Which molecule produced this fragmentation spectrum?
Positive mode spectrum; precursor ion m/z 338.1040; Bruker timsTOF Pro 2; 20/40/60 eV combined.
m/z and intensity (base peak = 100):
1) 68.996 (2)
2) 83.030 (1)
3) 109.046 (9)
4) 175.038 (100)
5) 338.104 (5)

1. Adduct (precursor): [M+H]+
2. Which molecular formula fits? C14H18F3NO3S
3. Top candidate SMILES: CCN(Cc1ccc(OC(F)(F)F)cc1)C1CCS(=O)(=O)C1
